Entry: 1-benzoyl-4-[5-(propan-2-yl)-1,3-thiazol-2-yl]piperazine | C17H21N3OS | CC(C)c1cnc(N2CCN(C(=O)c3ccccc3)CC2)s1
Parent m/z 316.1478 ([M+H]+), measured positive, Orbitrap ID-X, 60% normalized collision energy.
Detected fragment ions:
51.0230 2 C4H3+
53.0386 3 C4H5+
77.0386 17 C6H5+
95.0492 46
105.0336 100 C7H5O+
